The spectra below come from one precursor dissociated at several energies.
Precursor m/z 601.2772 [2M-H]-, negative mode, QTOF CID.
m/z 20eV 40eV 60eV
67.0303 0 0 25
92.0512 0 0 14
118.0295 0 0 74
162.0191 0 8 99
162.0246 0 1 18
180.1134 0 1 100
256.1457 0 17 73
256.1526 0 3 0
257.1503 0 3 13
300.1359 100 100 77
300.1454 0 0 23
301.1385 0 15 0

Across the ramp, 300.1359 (C16H18N3O3-) is the base peak at the low end and 180.1134 (C9H14N3O-) at the high end.
{"formula": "C16H19N3O3", "smiles": "CCC(CC)n1nccc1C(=O)Nc1cccc(C(=O)O)c1"}
